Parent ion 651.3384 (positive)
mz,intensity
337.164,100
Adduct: [2M+Na]+
Formula: C17H22N4O2
Instrument: Bruker timsTOF Pro 2
Collision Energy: 20/40/60 eV combined
Ccs: 244.0
